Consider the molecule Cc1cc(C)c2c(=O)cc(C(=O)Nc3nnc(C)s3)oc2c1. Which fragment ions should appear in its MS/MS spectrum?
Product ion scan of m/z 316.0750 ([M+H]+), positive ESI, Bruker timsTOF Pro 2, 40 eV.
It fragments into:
175.076 | 100; 142.008 | 22; 117.070 | 14; 105.070 | 14; 160.076 | 11; 229.098 | 10; 119.086 | 8; 161.060 | 4; 129.071 | 3; 91.055 | 3; 216.066 | 3; 145.065 | 3; 99.002 | 3; 79.055 | 2; 133.065 | 2; 103.055 | 2
CCS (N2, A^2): 173.0
